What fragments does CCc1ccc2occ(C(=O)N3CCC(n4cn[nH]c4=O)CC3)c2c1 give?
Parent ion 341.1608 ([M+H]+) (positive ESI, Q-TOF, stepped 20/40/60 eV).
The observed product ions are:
| 91.055 | 28 | (C7H7+)
| 115.055 | 58 | (C9H7+)
| 130.042 | 64 |
| 158.037 | 24 |
| 173.061 | 999 | (C11H9O2+)
| 341.161 | 102 | (C18H21N4O3+)
Ion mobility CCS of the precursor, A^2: 181.9
